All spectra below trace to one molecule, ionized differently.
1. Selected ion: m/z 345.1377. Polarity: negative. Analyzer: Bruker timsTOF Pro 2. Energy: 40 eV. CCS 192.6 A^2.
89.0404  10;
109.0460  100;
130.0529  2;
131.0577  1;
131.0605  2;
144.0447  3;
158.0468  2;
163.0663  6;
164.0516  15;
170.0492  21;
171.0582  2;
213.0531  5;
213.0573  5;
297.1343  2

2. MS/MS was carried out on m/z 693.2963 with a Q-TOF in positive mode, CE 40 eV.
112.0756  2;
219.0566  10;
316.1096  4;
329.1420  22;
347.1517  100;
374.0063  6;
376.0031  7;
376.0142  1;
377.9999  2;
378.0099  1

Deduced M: 346.1450 from 345.1377 as [M-H]-, 346.1445 from 693.2963 as [2M+H]+.
1. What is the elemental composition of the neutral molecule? C17H19FN4O3
2. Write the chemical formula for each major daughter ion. from the [2M+H]+ precursor, 347.1517 C17H20FN4O3+; 316.1096 C16H15FN3O3+; 219.0566 C11H8FN2O2+
3. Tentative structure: Cc1ccc(F)c(-n2cc(O)c(C(=O)NC3CCC(=O)N(C)C3)n2)c1
4. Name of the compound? 1-(2-fluoro-5-methylphenyl)-4-hydroxy-N-(1-methyl-6-oxopiperidin-3-yl)-1H-pyrazole-3-carboxamide
